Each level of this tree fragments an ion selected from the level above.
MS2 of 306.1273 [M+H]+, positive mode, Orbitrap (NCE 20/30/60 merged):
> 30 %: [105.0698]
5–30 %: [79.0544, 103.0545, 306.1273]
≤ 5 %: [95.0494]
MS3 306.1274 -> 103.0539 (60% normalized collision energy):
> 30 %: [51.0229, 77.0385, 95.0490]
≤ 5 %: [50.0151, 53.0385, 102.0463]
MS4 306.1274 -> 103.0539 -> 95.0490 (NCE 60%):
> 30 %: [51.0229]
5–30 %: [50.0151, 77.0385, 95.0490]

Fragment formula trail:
C15H20N3O2S+ -(C7H13N3O2S)-> C8H7+
Deduce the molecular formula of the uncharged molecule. C15H19N3O2S. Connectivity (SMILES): Cc1ccccc1CSc1n[nH]c(=O)n1CC1CCCO1.
